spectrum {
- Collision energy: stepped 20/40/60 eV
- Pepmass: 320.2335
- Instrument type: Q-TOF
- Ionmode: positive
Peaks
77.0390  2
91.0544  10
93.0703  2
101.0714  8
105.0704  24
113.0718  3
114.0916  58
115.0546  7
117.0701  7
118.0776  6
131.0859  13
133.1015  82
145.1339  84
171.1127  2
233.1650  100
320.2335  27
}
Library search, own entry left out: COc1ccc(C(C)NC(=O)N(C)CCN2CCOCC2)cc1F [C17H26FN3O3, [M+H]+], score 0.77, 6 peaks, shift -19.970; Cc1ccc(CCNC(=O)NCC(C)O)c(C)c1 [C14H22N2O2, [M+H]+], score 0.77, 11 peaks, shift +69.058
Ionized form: [M+H]+
Elemental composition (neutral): C18H29N3O2
In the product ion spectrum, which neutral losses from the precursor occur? C4H9NO (morpholine) to 233.1650
Signature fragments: 91.0544 = benzyl/tropylium
Notes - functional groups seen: tertiary amine, urea, benzene ring, morpholine
Which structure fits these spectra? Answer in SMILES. Cc1cc(C)cc(CCNC(=O)N(C)CCN2CCOCC2)c1
